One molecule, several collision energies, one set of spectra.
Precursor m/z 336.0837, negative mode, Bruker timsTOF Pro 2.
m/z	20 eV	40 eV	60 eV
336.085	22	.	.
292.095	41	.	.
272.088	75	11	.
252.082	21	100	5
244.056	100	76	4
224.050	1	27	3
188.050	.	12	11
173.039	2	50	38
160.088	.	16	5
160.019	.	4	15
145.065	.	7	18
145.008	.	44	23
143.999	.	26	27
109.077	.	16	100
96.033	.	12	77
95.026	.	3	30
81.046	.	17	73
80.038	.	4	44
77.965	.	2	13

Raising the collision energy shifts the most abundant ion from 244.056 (C9H11FN3O2S-) to 109.077 (C6H9N2-).
Selected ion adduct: [M-H]-. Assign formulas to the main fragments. 292.095 C11H16F2N3O2S-; 272.088 C11H15FN3O2S-; 244.056 C9H11FN3O2S-; 224.050 C9H10N3O2S-; 188.050 C6H10N3O2S-; 173.039 C6H9N2O2S-; 160.019 C4H6N3O2S-; 145.008 C4H5N2O2S-. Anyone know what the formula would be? C12H17F2N3O4S. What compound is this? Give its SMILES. CCn1cc(S(=O)(=O)N2CCC(F)(F)C(C(=O)O)C2)nc1C.
